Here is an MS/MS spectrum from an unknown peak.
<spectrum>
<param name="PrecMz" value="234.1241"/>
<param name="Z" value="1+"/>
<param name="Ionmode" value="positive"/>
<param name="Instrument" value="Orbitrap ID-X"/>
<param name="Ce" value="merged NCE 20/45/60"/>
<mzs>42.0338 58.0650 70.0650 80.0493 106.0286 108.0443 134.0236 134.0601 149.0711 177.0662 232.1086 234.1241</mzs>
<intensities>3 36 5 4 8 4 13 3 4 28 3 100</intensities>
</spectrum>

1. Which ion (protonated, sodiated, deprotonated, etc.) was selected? [M+H]+
2. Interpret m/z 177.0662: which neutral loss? C3H7N
3. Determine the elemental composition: C12H15N3O2
4. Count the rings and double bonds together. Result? 7
5. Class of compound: Organoheterocyclic compounds > Diazinanes > Piperazines
6. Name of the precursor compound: Pardoprunox
7. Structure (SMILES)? CN1CCN(c2cccc3[nH]c(=O)oc23)CC1
